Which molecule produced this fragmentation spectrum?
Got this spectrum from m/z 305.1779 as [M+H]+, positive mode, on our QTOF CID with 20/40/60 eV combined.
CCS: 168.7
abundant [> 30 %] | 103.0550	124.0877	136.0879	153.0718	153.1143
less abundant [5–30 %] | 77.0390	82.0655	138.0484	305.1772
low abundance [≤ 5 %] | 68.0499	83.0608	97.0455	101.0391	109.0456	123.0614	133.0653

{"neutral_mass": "304.1699", "precursor_ion": "C16H22FN4O+", "fragments": "153.0718 C9H10FO+, 123.0614 C8H8F+, 77.0390 C6H5+", "diagnostic_ions": "109.0456 = fluorobenzyl; 77.0390 = phenyl", "formula": "C16H21FN4O", "rdbe": "8", "groups": "methoxy; secondary amine; benzene ring; aryl fluoride", "smiles": "c1(OC)cccc(F)c1C(C)NCc1nnc(C2CC2)n1C"}
